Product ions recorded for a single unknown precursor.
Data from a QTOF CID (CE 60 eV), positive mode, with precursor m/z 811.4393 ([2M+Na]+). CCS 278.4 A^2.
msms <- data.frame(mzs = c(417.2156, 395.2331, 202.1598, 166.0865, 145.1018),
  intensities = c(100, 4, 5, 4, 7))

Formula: C24H30N2O3
Smiles: c1(C2CC(N(C(=O)CN3C(=O)C4CCCCC4C3=O)C3CC3)C2)ccccc1C
Name: N-cyclopropyl-2-(1,3-dioxo-octahydro-1H-isoindol-2-yl)-N-[3-(2-methylphenyl)cyclobutyl]acetamide
